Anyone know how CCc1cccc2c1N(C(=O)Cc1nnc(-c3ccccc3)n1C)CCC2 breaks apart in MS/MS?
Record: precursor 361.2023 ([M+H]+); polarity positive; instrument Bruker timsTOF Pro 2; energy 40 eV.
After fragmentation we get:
# mass rel_int annotation
118.066 7 C8H8N+
132.081 3 C9H10N+
134.097 4 C9H12N+
160.076 5 C10H10NO+
160.112 5 C11H14N+
161.120 6 C11H15N+
162.128 5 C11H16N+
170.097 3 C12H12N+
172.087 53 C10H10N3+
174.128 3 C12H16N+
188.107 35 C12H14NO+
200.082 100 C11H10N3O+
361.203 41 C22H25N4O+
